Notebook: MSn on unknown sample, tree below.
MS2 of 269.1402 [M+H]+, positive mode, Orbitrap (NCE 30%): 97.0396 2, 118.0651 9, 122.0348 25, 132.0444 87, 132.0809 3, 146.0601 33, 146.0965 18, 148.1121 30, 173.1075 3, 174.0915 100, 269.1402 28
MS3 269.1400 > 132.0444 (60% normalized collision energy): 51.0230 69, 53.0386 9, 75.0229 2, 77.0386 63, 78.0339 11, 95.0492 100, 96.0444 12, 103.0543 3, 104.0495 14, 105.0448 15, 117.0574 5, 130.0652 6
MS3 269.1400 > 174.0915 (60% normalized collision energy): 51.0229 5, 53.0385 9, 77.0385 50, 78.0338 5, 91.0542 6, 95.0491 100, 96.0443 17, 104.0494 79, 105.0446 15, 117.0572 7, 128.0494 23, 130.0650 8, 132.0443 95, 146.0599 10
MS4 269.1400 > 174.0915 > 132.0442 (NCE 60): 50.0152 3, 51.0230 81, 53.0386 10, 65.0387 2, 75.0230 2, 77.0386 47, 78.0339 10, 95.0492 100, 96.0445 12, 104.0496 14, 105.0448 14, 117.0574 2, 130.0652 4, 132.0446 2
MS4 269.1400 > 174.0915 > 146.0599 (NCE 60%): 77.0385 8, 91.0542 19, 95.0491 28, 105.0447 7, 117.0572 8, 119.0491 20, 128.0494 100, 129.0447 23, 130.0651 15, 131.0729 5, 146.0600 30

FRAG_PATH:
C15H17N4O+ -(C7H11N3)-> C8H6NO+
C15H17N4O+ -(C4H5N3)-> C11H12NO+ -(C3H6)-> C8H6NO+
C15H17N4O+ -(C4H5N3)-> C11H12NO+ -(C2H4)-> C9H8NO+
1. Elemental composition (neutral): C15H16N4O
2. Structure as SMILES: O=C(Nc1cccnn1)N1CCCCc2ccccc21
